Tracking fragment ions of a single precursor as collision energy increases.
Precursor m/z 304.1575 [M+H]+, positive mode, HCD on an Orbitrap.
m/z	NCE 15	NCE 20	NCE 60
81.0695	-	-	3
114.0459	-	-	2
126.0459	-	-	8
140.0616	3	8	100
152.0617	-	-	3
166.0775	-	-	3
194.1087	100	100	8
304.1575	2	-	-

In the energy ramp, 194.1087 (C10H13FN3+) starts as the base peak and 140.0616 (C6H7FN3+) ends as it.
Formula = C15H18FN5O
Smiles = Cc1cnc(OCC2CCCN(c3ncc(F)cn3)C2)nc1
